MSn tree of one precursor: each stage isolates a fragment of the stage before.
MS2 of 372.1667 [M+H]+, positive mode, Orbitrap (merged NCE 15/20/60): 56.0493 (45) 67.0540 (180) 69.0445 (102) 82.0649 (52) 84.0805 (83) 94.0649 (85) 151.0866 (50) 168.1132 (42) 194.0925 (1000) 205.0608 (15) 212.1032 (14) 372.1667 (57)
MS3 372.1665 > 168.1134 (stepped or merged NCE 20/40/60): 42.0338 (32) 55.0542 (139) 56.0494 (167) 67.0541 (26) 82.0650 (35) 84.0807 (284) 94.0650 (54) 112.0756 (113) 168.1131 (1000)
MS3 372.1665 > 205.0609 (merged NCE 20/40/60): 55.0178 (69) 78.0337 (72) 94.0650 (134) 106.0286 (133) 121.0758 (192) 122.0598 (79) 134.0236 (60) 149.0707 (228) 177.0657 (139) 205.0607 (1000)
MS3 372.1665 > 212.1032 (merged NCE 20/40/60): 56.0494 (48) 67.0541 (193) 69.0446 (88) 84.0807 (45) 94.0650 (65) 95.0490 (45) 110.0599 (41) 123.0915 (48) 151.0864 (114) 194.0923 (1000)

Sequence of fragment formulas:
C18H22N5O4+ -(C10H8N2O3)-> C8H14N3O+
C18H22N5O4+ -(C8H13N3O)-> C10H9N2O3+
Q: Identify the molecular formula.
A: C18H21N5O4
Q: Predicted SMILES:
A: Cc1noc(C2CCN(C(=O)Nc3ccc4c(c3)NC(=O)C(C)O4)CC2)n1
